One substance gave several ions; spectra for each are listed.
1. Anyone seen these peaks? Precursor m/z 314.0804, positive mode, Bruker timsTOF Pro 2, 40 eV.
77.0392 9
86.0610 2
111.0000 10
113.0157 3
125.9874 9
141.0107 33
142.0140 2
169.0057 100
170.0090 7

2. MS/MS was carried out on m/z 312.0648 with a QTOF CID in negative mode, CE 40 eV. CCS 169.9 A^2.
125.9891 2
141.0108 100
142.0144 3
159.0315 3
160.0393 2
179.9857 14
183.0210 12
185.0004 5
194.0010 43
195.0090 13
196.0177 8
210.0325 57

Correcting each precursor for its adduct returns 313.0731 from 314.0804 as [M+H]+; 313.0721 from 312.0648 as [M-H]-.
Suggest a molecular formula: C14H16ClNO5
Main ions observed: from the [M+H]+ precursor, 169.0057 C8H6ClO2+, 141.0107 C7H6ClO+, 125.9874 C6H3ClO+, 111.0000 C6H4Cl+, 77.0392 C6H5+
Structural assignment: COc1cc(C(=O)N2CCOCC2CC(=O)O)ccc1Cl
